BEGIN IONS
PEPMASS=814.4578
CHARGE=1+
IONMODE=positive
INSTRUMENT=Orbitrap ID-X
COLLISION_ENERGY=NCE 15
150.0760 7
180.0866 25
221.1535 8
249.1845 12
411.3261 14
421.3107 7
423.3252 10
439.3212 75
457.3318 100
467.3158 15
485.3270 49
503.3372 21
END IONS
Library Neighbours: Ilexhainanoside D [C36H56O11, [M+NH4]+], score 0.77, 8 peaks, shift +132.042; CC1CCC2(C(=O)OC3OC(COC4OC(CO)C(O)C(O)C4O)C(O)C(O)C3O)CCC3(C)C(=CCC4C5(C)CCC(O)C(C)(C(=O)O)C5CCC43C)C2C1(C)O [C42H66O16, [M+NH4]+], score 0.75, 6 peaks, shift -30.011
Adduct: [M+NH4]+
Formula: C41H64O15
Class: Prenol lipids / Terpene glycosides
Np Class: Terpenoids / Triterpenoids
Smiles: C1(C)(C(=O)O)C(OC2OCC(O)C(O)C2O)CCC2(C)C1CCC1(C)C2CC=C2C3CC(C)(C)CCC3(C(=O)OC3OC(CO)C(O)C(O)C3O)C(O)CC21C
Name: Dianchinenoside B
Main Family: Caryophyllaceae
